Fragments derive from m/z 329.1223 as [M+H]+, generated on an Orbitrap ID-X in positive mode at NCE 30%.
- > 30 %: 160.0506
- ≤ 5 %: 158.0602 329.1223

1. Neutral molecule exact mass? 328.1147
2. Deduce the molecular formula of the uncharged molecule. C14H15F3N4O2
3. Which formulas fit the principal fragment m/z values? 160.0506 C8H6N3O+
4. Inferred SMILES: O=C(Nc1ccn2ccnc2c1)N1CCC(O)(C(F)(F)F)CC1
